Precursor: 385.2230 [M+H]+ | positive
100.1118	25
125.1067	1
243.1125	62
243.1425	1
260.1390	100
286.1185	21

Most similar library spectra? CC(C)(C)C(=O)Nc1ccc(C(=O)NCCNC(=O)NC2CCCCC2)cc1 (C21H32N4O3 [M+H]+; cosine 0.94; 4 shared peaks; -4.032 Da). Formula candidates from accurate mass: C21H28N4O3 (-1.1 ppm), C20H36Cl2F2 (-1.3 ppm), C13H30ClFN8O2 (-1.8 ppm), C14H33FN6OS2 (+4.1 ppm); 27 CHNOPSFCl formulas within 5 ppm. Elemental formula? C21H28N4O3. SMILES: CCOc1ccc(-c2ccc(=O)n(CCNC(=O)NC3CCCCC3)n2)cc1. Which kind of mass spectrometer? Orbitrap ID-X. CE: NCE 20.
